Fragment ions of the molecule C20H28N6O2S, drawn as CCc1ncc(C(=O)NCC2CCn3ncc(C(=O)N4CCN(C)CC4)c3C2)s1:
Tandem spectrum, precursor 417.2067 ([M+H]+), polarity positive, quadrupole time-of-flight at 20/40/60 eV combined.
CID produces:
- Abundant, > 30 %: 417.207 [C20H29N6O2S+]; 317.107 [C15H17N4O2S+]; 161.072 [C9H9N2O+]
- Less abundant, 5–30 %: 319.105; 299.096 [C15H15N4OS+]; 271.066 [C13H11N4OS+]; 244.055 [C12H10N3OS+]; 216.059; 204.077 [C10H10N3O2+]; 140.017 [C6H6NOS+]; 112.022 [C5H6NS+]
- Low abundance, ≤ 5 %: 188.029
